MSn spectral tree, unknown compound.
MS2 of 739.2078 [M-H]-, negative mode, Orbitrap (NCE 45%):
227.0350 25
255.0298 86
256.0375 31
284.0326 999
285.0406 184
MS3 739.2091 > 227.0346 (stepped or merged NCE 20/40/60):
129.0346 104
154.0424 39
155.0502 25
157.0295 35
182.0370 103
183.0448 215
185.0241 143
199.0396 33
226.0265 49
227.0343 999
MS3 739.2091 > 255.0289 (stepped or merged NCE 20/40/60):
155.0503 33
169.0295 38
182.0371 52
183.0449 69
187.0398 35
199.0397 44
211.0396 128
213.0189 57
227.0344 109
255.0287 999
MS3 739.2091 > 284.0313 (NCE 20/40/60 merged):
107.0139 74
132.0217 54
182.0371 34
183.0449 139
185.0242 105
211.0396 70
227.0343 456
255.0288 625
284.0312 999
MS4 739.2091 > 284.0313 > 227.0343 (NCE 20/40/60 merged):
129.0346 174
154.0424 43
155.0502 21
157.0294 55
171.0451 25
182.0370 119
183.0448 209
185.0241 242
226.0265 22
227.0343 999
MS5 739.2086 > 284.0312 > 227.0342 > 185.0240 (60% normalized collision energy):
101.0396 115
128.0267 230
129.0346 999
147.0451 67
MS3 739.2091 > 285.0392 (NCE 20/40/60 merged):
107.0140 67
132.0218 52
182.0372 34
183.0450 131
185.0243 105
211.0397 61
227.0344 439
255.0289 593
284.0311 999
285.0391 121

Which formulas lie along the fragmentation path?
C33H39O19- -(C19H32O14)-> C14H7O5-
C33H39O19- -(C18H31O13)-> C15H8O6-
C33H39O19- -(C18H30O13)-> C15H9O6-
1. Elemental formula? C33H40O19
2. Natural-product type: Shikimates and Phenylpropanoids > Flavonoids
3. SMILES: CC1OC(OCC2OC(Oc3c(-c4ccc(O)cc4)oc4cc(O)cc(O)c4c3=O)C(OC3OC(C)C(O)C(O)C3O)C(O)C2O)C(O)C(O)C1O
4. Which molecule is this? Clitorin
